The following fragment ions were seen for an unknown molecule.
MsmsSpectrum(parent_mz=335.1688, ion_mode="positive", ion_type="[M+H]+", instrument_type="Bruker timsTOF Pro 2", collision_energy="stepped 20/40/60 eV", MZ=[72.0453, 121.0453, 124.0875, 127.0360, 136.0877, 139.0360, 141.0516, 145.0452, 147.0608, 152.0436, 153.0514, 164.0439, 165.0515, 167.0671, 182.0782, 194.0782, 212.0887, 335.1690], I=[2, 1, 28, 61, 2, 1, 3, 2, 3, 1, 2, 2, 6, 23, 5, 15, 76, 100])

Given [M+H]+, one obtains M = 335.1688 - 1.0073 = 334.1615 Da.
10 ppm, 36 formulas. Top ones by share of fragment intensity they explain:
C14H21F3N4O2 -0.4 ppm, 88%
C12H26N6OS2 +1.7 ppm, 95%
C15H25F2N2O2P -1.9 ppm, 75%
C17H20F2N4O +3.0 ppm, 99%
C14H24F2N4OS -7.1 ppm, 87%
m/z 147.0608 unexplained by C12H26N6OS2; explained by C17H20F2N4O as C10H8F+.
Result: C17H20F2N4O explains the most MS/MS signal at +3.0 ppm, RDBE 9.
Main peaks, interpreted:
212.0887 C11H12F2NO+, loss of C6H9N3
194.0782 C11H10F2N+, loss of C6H11N3O
167.0671 C10H9F2+, loss of C7H12N4O
165.0515 C10H7F2+, loss of C7H14N4O
127.0360 C7H5F2+, loss of C10H16N4O
Fragments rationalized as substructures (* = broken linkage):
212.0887 *CN1CC(O)CC1c1cc(F)ccc1F
194.0782 *CN1CC(*)CC1c1cc(F)ccc1F
127.0360 *C(*)c1cc(F)ccc1F
Output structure OC1CC(c2cc(F)ccc2F)N(Cc2nnc3n2CCCC3)C1, formula C17H20F2N4O.
Positional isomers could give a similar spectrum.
